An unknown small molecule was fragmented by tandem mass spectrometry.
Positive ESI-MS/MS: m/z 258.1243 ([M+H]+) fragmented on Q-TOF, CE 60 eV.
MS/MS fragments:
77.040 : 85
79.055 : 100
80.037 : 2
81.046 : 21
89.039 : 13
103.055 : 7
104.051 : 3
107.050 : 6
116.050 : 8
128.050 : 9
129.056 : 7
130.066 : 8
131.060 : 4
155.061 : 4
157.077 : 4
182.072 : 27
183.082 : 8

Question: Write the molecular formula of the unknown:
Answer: C14H15N3O2
Question: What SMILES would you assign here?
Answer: CCOC(C(=O)Nc1cnccn1)c1ccccc1
